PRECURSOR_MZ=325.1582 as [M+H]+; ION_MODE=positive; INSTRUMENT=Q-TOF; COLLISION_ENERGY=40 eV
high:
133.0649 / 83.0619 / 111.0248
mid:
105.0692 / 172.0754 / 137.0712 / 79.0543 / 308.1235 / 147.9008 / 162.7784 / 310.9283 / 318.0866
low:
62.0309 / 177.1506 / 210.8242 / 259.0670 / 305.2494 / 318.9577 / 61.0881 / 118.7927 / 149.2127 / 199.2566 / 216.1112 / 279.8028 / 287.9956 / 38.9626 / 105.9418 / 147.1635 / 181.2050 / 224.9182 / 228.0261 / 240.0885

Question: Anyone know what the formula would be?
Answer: C16H24N2O3S
Question: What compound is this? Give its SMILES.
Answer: CN(C1CCCCC1)S(=O)(=O)NC1CCc2c(O)cccc21
